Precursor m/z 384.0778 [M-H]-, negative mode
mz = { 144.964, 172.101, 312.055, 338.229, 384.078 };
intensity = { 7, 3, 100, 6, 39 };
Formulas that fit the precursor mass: C18H21Cl2NO4 (+0.8 ppm), C11H21Cl2N7O2S (-1.0 ppm), C11H23ClF3N3O2S2 (-5.6 ppm), C14H17Cl2N7O2 (+7.8 ppm); 157 CHNOPSFCl formulas within 10 ppm
Neutral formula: C18H21Cl2NO4
Peak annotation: 312.055 C15H16Cl2NO2-, 144.964 C6H3Cl2-
Suggested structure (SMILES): O1CCC(N(CCC(=O)O)C(=O)C2CC2c2cccc(Cl)c2Cl)CC1
MS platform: Bruker timsTOF Pro 2
Which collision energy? stepped 20/40/60 eV
Collision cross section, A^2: 202.5
